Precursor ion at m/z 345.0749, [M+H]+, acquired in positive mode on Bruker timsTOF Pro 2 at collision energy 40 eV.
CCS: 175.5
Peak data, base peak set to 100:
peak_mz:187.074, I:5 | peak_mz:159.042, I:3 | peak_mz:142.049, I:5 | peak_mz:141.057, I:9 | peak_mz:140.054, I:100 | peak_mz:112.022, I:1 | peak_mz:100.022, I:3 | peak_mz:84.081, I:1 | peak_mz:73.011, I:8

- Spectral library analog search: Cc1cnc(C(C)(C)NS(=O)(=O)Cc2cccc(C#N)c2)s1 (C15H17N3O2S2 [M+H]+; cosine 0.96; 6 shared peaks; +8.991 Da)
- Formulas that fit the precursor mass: C11H16ClF3N4OS (-2.7 ppm), C14H17FN2O3S2 (+3.4 ppm), C9H9F5N6O3 (+5.8 ppm), C11H15F3N2O5S (+6.5 ppm); 116 CHNOPSFCl formulas within 10 ppm
- Identify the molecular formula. C14H17FN2O3S2
- What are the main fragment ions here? 100.022 C4H6NS+
- Mass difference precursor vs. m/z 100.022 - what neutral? C10H12FNO3S
- Total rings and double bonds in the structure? 7
- Please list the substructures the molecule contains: methoxy; sulfonamide; benzene ring; thiazole; aryl fluoride
- Connectivity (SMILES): COc1cc(S(=O)(=O)NC(C)(C)c2ncc(C)s2)ccc1F
- What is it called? 4-fluoro-3-methoxy-N-[2-(5-methyl-1,3-thiazol-2-yl)propan-2-yl]benzene-1-sulfonamide
